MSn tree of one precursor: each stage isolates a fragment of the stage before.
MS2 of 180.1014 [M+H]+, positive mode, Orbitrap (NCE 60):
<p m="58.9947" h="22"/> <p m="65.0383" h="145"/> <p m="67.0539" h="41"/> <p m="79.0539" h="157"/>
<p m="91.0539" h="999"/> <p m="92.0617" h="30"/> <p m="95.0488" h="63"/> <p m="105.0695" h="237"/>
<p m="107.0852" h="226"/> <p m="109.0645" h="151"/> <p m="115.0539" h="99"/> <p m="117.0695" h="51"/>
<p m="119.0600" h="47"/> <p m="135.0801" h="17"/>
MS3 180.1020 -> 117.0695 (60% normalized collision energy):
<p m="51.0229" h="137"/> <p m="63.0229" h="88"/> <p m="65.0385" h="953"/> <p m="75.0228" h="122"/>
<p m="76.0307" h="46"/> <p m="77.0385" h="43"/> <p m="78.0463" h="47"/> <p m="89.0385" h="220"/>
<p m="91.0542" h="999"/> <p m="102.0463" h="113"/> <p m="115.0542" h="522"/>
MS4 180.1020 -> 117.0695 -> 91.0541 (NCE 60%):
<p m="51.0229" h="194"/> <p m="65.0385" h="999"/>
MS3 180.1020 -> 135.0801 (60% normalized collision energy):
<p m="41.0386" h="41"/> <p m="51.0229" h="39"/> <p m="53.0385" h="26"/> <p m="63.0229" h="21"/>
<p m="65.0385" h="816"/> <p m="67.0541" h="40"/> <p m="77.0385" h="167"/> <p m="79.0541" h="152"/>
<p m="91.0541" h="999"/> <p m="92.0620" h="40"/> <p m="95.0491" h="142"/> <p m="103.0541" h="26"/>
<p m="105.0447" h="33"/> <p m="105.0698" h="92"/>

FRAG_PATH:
C10H14NO2+ -(CH5NO2)-> C9H9+ -(C2H2)-> C7H7+
C10H14NO2+ -(CH3NO)-> C9H11O+
1. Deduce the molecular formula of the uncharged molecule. C10H13NO2
2. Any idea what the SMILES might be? Cc1cc(C)cc(C(N)C(=O)O)c1
